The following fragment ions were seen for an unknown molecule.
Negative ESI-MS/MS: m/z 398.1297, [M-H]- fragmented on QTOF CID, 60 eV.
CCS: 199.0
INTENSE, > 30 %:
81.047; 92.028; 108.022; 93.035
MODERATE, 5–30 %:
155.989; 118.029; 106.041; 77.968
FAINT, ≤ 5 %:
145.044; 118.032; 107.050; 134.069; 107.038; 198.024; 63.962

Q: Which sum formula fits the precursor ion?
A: C19H20N5O3S-
Q: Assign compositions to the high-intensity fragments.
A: 106.041 C5H4N3-, 93.035 C6H5O-
Q: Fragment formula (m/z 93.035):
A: C6H5O-
Q: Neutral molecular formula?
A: C19H21N5O3S
Q: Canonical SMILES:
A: CC(NS(=O)(=O)c1ccc(OCc2ccccc2)cc1)c1nnnn1C1CC1
